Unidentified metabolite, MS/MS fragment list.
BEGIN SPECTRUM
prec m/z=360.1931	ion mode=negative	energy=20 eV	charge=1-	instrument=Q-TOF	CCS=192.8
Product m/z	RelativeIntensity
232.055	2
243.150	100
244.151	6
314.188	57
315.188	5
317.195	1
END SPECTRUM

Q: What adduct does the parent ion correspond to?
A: [M+HCOO]-
Q: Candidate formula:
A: C18H25N3O2
Q: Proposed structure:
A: CCNC(=O)N1CCC(NC(=O)c2ccc(C)c3c2CCC3)C1
